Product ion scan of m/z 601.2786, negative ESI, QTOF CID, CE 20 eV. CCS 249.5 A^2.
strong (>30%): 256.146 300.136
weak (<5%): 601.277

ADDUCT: [2M-H]-
FORMULA: C16H19N3O3
FRAGMENTS: 300.136 C16H18N3O3-, 256.146 C15H18N3O-
SMILES: CCCn1nccc1C(=O)Nc1cccc(C(C)C(=O)O)c1
NAME: 2-[3-(1-propyl-1H-pyrazole-5-amido)phenyl]propanoic acid
